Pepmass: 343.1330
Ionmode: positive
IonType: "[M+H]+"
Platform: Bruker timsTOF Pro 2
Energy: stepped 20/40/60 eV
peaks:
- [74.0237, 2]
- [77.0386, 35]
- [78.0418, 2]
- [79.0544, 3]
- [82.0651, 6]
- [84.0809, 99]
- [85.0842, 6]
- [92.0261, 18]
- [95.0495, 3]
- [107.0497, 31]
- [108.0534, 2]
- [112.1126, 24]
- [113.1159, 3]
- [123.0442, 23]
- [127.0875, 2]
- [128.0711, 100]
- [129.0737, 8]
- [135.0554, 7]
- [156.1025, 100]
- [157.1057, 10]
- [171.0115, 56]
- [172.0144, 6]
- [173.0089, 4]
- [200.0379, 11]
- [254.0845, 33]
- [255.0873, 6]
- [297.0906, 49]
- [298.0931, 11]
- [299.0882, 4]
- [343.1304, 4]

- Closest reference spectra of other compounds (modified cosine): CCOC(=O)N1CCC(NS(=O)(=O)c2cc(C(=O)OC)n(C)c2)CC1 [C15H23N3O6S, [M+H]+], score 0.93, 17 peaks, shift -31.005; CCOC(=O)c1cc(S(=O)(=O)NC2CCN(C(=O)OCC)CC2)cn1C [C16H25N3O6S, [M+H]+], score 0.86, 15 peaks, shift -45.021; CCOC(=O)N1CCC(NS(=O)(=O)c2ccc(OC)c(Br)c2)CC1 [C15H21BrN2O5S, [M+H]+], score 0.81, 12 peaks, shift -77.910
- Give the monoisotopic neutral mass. 342.1249
- what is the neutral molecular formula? C15H22N2O5S
- Annotated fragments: 156.1025 C8H14NO2+, 128.0711 C6H10NO2+, 84.0809 C5H10N+
- 2D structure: CCOC(=O)N1CCC(NS(=O)(=O)c2ccc(OC)cc2)CC1
